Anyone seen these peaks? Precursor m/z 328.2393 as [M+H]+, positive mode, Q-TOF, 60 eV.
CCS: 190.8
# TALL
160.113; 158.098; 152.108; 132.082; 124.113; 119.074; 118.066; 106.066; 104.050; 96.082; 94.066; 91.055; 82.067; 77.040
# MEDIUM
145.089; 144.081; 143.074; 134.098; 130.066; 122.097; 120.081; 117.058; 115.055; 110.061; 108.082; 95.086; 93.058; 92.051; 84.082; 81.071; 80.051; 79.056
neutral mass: 327.2311
fragments: 152.108 C9H14NO+; 132.082 C9H10N+; 124.113 C8H14N+; 106.066 C7H8N+; 104.050 C7H6N+
diagnostic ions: 77.040 = phenyl
formula: C20H29N3O
rdbe: 8
smiles: O=C(NC1CCN(c2ccccc2)CC1)C1CCN(C2CC2)CC1
